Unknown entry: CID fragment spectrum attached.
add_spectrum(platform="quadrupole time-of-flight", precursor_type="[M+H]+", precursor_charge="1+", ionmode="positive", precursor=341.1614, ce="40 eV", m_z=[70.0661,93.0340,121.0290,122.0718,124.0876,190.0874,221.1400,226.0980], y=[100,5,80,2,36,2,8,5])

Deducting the [M+H]+ adduct from the precursor gives 341.1614 - 1.0073 = 340.1541 Da.
We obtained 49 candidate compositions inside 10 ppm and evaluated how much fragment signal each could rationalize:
C11H20N10OS -0.3 ppm, 100%
C18H20N4O3 +1.7 ppm, 100%
C16H25N2O4P -3.1 ppm, 100%
C17H25ClN2O3 -3.7 ppm, 100%
Tied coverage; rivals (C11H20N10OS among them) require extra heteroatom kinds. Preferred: C18H20N4O3, +1.7 ppm, RDBE 11.
Identify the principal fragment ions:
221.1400 C11H17N4O+, loss of C7H4O2
124.0876 C6H10N3+, loss of C12H11NO3
121.0290 C7H5O2+, loss of C11H16N4O
93.0340 C6H5O+, loss of C12H16N4O2
70.0661 C4H8N+, loss of C14H13N3O3; pyrrolinium (proline/pyrrolidine immonium)
Q: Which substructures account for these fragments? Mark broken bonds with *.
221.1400 *N1CCCC1C(=O)NCc1ccnc(C)n1
124.0876 *NCc1ccnc(C)n1
121.0290 *C(=O)c1ccccc1O
93.0340 *c1ccccc1O
The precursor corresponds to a C18H20N4O3 species with structure Cc1nccc(CNC(=O)C2CCCN2C(=O)c2ccccc2O)n1.
